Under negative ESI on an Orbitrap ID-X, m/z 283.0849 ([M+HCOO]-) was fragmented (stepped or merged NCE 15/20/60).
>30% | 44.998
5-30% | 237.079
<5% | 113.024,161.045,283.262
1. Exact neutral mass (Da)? 238.0875
2. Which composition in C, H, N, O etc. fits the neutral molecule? C9H18O5S
3. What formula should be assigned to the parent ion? C10H19O7S-
4. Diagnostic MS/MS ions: 113.024 = hexuronic-acid or hexose ring fragment
5. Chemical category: Organic oxygen compounds > Organooxygen compounds > Carbohydrates and carbohydrate conjugates
6. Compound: IPTG
7. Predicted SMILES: CC(C)SC1OC(CO)C(O)C(O)C1O
